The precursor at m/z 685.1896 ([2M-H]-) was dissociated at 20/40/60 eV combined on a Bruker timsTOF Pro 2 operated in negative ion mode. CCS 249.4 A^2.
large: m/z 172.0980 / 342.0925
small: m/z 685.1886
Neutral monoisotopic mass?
343.0987
Formula:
C16H19ClFNO4
Structural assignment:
O=C(Cc1ccc(F)cc1Cl)NCC(C(=O)O)C1CCOCC1
Name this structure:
3-[2-(2-chloro-4-fluorophenyl)acetamido]-2-(oxan-4-yl)propanoic acid
